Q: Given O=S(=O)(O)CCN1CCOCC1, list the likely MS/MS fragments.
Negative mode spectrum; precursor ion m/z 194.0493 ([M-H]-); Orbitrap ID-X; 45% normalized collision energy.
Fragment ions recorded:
- TALL, 30-100%: 79.957
- MEDIUM, 5-30%: 194.049 106.980
- SHORT, 0-5%: 80.965
